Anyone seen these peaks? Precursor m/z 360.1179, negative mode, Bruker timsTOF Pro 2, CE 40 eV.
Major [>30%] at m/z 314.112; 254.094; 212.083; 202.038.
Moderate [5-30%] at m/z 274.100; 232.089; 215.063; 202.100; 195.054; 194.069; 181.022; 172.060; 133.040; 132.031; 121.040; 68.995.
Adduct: [M+HCOO]-
Neutral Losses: CH2O2 (formic acid from the adduct) to 314.112
Formula: C14H16F3N3O2
Smiles: CC(=O)NC1CCC(C(F)(F)F)N(C(=O)c2cccnc2)C1
